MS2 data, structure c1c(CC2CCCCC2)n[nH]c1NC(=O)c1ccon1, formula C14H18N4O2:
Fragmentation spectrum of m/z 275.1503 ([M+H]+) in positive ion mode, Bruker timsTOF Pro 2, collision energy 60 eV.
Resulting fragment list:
79.0295 113 C4H3N2+
80.0373 146 C4H4N2+
90.0345 144 C6H4N+
96.0086 255 C4H2NO2+
96.0560 180 C4H6N3+
106.0404 123 C5H4N3+
107.0481 80
110.0352 346 C4H4N3O+
120.0560 110 C6H6N3+
122.0353 999 C5H4N3O+
123.0429 566
124.0503 205 C5H6N3O+
136.0507 132 C6H6N3O+
174.0540 181
206.1294 263 C11H16N3O+
257.1405 68 C14H17N4O+
Collision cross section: 170.2
